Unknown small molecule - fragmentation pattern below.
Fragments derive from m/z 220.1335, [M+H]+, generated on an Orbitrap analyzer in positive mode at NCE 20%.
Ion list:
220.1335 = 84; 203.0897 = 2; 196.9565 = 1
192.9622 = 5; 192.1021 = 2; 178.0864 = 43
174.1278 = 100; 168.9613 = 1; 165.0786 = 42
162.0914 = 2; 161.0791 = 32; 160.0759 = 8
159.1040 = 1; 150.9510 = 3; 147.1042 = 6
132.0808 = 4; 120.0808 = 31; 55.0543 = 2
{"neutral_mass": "219.1259", "neutral_losses": "CH2O2 (formic acid (or H2O + CO)) to 174.1278", "formula": "C13H17NO2", "groups": "carboxylic acid; aniline nitrogen; benzene ring", "name": "alminoprofen", "smiles": "C=C(C)CNc1ccc(C(C)C(=O)O)cc1"}
